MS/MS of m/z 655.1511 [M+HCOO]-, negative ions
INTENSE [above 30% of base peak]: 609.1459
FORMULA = C27H30O16
FRAGMENTS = 609.1459 C27H29O16-
NEUTRAL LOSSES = CH2O2 (formic acid from the adduct) to 609.1459
SMILES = O=c1cc(-c2ccc(O)c(O)c2)oc2c(C3OC(CO)C(O)C(O)C3OC3OC(CO)C(O)C(O)C3O)c(O)cc(O)c12
NAME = 2''-O-beta-L-galactopyranosylorientin
INSTRUMENT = Orbitrap ID-X
COLLISION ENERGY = NCE 15
